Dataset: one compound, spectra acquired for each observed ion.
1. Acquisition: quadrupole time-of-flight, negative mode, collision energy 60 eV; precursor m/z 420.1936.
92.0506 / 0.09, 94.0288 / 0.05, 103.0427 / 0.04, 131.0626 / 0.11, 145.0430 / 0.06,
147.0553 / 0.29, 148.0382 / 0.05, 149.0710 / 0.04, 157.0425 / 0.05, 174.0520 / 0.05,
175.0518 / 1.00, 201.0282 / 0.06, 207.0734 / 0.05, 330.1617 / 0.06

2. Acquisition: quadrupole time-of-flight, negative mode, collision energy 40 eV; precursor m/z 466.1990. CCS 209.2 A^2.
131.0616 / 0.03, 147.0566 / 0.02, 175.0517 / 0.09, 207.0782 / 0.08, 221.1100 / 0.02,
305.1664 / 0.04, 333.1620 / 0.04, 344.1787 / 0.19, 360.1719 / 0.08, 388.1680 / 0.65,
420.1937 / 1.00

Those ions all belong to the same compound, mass 421.2009 from 420.1936 as [M-H]-; 421.2008 from 466.1990 as [M+HCOO]-.
FORMULA: C24H27N3O4
FRAGMENTS: from the [M-H]- precursor, 330.1617 C21H20N3O-; 175.0518 C9H7N2O2-; 145.0430 C8H5N2O-; 131.0626 C8H7N2-; 92.0506 C6H6N-
SMILES: COC(=O)CNC(=O)c1cccc(NC(=O)C2C3CC2CN(Cc2ccccc2)C3)c1
